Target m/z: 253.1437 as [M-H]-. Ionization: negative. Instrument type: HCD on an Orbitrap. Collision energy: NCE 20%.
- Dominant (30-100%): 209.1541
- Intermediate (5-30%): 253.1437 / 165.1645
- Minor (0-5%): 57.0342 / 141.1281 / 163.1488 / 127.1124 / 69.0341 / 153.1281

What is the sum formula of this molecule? C14H22O4
Structure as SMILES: O1C(=O)C(=C)C(C(=O)O)C1CCCCCCCC
